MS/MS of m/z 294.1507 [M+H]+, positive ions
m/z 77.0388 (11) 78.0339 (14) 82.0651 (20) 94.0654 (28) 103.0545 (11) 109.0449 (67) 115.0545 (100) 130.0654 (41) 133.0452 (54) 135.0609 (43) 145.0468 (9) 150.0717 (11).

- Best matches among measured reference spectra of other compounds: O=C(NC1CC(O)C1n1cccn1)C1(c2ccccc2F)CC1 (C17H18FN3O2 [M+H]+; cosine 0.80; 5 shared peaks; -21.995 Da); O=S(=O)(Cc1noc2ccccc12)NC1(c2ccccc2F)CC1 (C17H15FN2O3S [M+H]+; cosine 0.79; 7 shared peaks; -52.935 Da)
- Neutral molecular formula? C16H20FNO3
- What's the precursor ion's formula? C16H21FNO3+
- MS2 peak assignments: 135.0609 C9H8F+, 133.0452 C9H6F+, 130.0654 C9H8N+, 115.0545 C9H7+, 109.0449 C7H6F+, 94.0654 C6H8N+, 82.0651 C5H8N+, 78.0339 C5H4N+
- Please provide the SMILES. COC1CC(CO)N(C(=O)CC=Cc2ccccc2F)C1
- Common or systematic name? 4-(2-fluorophenyl)-1-[(2S,4S)-2-(hydroxymethyl)-4-methoxypyrrolidin-1-yl]but-3-en-1-one
- MS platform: Bruker timsTOF Pro 2
- Which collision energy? 60 eV
- Collision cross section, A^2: 169.1
